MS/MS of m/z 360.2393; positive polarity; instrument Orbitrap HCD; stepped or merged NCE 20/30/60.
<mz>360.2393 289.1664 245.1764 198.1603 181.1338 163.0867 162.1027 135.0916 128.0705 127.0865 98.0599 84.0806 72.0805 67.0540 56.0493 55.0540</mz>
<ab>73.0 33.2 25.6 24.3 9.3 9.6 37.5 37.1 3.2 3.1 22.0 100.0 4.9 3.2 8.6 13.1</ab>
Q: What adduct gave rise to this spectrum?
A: [M+H]+
Q: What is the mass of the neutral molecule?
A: 359.2321
Q: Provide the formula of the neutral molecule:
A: C19H29N5O2
Q: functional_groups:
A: amide, urea, piperidine, pyrrolidine, pyrazole
Q: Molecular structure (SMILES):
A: c12c(CC(=O)NC3CCCN(C(=O)N4CCCC4)C3)n[nH]c1CCCC2
